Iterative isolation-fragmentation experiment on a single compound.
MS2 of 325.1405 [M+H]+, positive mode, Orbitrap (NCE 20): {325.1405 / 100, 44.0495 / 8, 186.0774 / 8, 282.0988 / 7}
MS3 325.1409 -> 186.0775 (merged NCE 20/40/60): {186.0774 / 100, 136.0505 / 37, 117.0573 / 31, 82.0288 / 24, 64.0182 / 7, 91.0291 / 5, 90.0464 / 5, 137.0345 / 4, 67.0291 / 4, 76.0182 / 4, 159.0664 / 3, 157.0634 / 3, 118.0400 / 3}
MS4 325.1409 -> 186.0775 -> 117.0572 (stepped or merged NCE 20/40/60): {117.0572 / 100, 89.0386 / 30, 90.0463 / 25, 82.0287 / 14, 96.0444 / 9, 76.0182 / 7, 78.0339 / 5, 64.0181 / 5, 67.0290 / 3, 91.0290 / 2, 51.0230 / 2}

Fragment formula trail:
C16H17N6O2+ -(C7H9NO2)-> C9H8N5+
State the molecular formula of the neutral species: C16H16N6O2. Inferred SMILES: c1cnn(-c2cc(-c3noc(C45CNCC4COC5)n3)ccn2)c1. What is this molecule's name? rac-4-{5-[(3aR,6aR)-hexahydro-1H-furo[3,4-c]pyrrol-3a-yl]-1,2,4-oxadiazol-3-yl}-2-(1H-pyrazol-1-yl)pyridine.
